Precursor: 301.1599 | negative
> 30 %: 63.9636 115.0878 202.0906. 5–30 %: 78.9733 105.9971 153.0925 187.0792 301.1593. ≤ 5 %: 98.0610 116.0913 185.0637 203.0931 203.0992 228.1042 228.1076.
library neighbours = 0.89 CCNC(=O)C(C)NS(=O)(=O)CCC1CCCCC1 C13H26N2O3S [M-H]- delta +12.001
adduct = [M-H]-
neutral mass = 302.1664
candidate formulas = C14H24ClFN4 (-0.6 ppm), C14H26N2O3S (+2.5 ppm), C10H25F2N4O2P (-3.8 ppm), C9H24F2N6OS (-9.5 ppm); 19 CHNOPSFCl formulas within 10 ppm
formula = C14H26N2O3S
groups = amide, sulfonamide
smiles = CCNC(=O)C(C)NS(=O)(=O)CC12CCC(CC1)CC2
instrument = Bruker timsTOF Pro 2
collision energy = 40 eV
ccs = 175.5
